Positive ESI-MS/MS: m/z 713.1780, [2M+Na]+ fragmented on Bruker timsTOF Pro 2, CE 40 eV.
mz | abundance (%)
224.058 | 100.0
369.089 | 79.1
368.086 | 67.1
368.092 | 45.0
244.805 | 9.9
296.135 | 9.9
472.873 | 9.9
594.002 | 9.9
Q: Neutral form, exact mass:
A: 345.0959
Q: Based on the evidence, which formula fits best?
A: C14H17F2N3O3S
